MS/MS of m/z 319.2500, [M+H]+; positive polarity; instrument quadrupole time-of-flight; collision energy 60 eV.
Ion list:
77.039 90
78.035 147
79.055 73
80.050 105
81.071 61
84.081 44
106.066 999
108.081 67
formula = C18H30N4O
smiles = CC(c1cccnc1)N(C)C(=O)NC1CC(C)(C)NC(C)(C)C1
